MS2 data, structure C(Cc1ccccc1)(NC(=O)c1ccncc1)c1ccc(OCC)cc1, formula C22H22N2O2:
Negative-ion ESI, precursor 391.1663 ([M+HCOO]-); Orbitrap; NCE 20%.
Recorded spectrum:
(345.1612 100) (C22H21N2O2-); (44.9979 17); (225.0675 7) (C13H9N2O2-); (254.1061 5) (C15H14N2O2-)
